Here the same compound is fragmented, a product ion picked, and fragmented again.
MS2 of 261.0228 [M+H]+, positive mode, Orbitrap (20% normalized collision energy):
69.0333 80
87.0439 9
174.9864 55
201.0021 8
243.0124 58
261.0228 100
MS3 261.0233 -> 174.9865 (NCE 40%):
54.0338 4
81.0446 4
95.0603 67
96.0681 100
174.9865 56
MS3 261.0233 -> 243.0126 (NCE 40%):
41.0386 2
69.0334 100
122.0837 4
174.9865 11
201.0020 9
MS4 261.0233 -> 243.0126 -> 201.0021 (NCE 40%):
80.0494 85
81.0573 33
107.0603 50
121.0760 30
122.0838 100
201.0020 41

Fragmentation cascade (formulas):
C9H14BrN2O2+ -(C4H6O2)-> C5H8BrN2+
C9H14BrN2O2+ -(H2O)-> C9H12BrN2O+ -(C2H2O)-> C7H10BrN2+
FORMULA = C9H13BrN2O2
NAME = 3-(4-Bromo-3,5-dimethyl-pyrazol-1-yl)-butyric acid
SMILES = Cc1nn(C(C)CC(=O)O)c(C)c1Br
